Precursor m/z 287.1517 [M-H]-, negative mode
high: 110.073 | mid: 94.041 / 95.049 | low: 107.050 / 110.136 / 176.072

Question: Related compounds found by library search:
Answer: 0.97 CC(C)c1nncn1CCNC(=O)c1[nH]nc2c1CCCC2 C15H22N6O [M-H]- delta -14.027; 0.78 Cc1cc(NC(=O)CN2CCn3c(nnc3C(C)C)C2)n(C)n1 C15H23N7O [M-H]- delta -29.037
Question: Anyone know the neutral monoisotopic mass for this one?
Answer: 288.1586
Question: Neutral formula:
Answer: C15H20N4O2
Question: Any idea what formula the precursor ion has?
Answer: C15H19N4O2-
Question: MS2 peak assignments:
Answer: 110.073 C5H8N3-; 95.049 C6H7O-; 94.041 C4H4N3-
Question: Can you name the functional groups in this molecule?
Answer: amide, phenol, benzene ring
Question: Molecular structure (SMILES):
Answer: Cc1cccc(C(=O)NCCn2cnnc2C(C)C)c1O
Question: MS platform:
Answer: Bruker timsTOF Pro 2
Question: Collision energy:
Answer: 40 eV
Question: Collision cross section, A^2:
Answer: 174.0
